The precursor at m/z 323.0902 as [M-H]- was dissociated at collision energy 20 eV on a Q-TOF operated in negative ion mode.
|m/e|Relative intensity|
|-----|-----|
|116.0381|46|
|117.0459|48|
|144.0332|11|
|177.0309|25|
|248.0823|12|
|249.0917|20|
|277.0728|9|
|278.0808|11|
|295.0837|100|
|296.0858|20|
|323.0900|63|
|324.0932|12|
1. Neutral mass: 324.0971
2. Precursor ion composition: C15H11N6O3-
3. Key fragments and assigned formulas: 177.0309 C8H5N2O3-; 117.0459 C7H5N2-; 116.0381 C7H4N2-
4. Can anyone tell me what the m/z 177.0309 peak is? C8H5N2O3-
5. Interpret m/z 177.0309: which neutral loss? C7H6N4
6. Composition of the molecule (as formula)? C15H12N6O3
7. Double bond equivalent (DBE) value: 13
8. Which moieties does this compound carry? amide; nitro; benzene ring
9. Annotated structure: O=C(NCc1ccc([N+](=O)[O-])cc1)c1cccc(-n2cnnn2)c1
